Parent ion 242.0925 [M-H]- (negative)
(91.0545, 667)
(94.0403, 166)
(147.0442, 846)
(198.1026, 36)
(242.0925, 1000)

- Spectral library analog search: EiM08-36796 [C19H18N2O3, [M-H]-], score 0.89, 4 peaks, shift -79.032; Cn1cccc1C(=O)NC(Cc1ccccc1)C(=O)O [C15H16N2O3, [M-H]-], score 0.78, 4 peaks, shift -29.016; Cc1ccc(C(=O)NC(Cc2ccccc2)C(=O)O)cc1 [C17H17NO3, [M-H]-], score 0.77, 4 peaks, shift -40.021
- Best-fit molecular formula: C13H13N3O2
- Connectivity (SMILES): O=C(O)C(Cc1ccccc1)Nc1ncccn1
- Instrument: Orbitrap ID-X
- CE: NCE 20
